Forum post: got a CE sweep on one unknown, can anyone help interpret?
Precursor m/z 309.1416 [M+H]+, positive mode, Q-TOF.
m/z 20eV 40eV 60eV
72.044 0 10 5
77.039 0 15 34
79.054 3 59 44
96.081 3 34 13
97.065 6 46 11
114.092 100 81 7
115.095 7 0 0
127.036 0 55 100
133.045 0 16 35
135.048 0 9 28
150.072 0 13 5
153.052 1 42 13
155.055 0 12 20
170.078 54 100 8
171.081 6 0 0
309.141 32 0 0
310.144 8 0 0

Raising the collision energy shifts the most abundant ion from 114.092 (C6H12NO+) to 127.036 (C7H5F2+).
What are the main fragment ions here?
170.078 C9H10F2N+, 155.055 C8H7F2N+, 153.052 C9H7F2+, 135.048 C8H6FN+, 133.045 C9H6F+, 127.036 C7H5F2+, 114.092 C6H12NO+, 97.065 C6H9O+
Formula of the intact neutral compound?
C16H18F2N2O2
Enter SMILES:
O=C(NC1CC2CCC1O2)NC1CC1c1c(F)cccc1F
What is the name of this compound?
3-[2-(2,6-difluorophenyl)cyclopropyl]-1-{7-oxabicyclo[2.2.1]heptan-2-yl}urea
